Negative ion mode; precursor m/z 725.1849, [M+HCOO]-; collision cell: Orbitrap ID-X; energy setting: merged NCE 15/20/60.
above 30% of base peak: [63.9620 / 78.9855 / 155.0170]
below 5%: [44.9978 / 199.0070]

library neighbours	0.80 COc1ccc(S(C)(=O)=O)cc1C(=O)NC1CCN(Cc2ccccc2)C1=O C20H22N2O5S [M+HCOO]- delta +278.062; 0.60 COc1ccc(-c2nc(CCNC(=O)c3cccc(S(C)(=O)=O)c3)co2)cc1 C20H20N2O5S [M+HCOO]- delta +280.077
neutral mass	680.1862
formula	C34H36N2O9S2
fragments	155.0170 C7H7O2S-; 78.9855 CH3O2S-; 63.9620 O2S-
smiles	COC(=O)CN(c1ccc(CN(c2ccc(OCc3ccc(C)cc3)c(C(=O)OC)c2)S(=O)(=O)Cc2ccccc2)cc1)S(C)(=O)=O
name	PTP1B-IN-2
